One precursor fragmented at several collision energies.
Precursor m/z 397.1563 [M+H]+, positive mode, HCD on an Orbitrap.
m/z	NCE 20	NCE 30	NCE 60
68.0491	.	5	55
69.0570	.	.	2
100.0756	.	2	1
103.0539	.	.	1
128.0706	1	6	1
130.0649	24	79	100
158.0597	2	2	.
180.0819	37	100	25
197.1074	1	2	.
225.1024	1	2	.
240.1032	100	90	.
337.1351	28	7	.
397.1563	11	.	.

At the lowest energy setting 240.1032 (C12H15FNO3+) is the base peak; at the highest, 130.0649 (C9H8N+) is.
{"fragments": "337.1351 C20H18FN2O2+, 240.1032 C12H15FNO3+, 180.0819 C10H11FNO+, 130.0649 C9H8N+, 68.0491 C4H6N+", "formula": "C22H21FN2O4", "smiles": "COC(=O)C1CC(Oc2ccccc2F)CN1C(=O)Cc1c[nH]c2ccccc12"}
